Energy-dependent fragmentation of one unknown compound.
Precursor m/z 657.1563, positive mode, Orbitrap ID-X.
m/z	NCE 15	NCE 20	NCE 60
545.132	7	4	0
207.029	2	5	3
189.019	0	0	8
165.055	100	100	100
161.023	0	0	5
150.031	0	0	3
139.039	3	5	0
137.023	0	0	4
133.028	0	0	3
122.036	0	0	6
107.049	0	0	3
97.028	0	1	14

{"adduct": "[M+H]+", "fragments": "165.055 C9H9O3+", "formula": "C30H28N2O15", "class": "Nucleosides, nucleotides, and analogues / Pyrimidine nucleosides", "smiles": "C=C(Oc1cc(C(=O)OCC2OC(n3ccc(=O)[nH]c3=O)C(OC(C)=O)C2OC(=O)c2c(C)cc(O)cc2OC)ccc1O)C(=O)O"}
